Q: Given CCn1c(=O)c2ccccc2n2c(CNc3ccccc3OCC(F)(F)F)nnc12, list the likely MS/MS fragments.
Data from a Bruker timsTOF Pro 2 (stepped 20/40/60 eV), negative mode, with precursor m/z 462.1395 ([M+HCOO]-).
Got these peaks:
185.0462;78.0 <C9H5N4O->,213.0778;100.0 <C11H9N4O->,338.1047;18.3,356.1139;12.8 <C18H13F3N5->,376.1211;16.3 <C20H15FN5O2->,396.1267;6.9 <C20H16F2N5O2->,416.1333;64.9 <C20H17F3N5O2->
